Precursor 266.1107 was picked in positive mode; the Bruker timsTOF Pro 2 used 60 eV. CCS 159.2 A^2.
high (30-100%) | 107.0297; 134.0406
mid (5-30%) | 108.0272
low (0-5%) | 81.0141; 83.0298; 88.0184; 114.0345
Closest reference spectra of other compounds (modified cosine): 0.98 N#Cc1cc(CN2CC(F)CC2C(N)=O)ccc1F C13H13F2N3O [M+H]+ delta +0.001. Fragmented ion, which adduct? [M+H]+. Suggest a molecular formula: C13H13F2N3O. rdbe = 8. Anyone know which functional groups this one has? amide; tertiary amine; nitrile; benzene ring; pyrrolidine; aryl fluoride. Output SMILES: N#Cc1ccc(F)c(CN2CC(F)CC2C(N)=O)c1. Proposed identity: (2S,4R)-1-[(5-cyano-2-fluorophenyl)methyl]-4-fluoropyrrolidine-2-carboxamide.
